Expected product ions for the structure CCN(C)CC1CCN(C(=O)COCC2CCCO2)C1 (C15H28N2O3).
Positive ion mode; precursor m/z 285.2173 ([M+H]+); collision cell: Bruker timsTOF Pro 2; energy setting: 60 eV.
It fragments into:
peak_mz,Relative intensity,ion
67.0420,2.4,C4H5N+
67.0546,17.9,C5H7+
68.0496,5.0,C4H6N+
72.0809,100.0,C4H10N+
82.0648,6.5,C5H8N+
83.0735,2.1,C5H9N+
84.0804,28.4,C5H10N+
85.0649,13.8,C5H9O+
96.0806,3.7,C6H10N+
112.1128,9.9,C7H14N+
